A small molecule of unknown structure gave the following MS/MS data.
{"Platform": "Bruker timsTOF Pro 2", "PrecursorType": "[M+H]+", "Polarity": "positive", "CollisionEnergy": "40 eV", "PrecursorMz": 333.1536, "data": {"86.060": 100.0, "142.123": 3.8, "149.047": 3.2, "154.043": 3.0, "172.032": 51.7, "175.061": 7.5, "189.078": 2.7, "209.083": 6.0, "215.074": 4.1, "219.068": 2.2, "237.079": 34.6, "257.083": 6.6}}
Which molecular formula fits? C14H19F3N4O2. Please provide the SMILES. Cn1cc(NC(=O)N2CCOCC2CC2CC2)c(C(F)(F)F)n1.
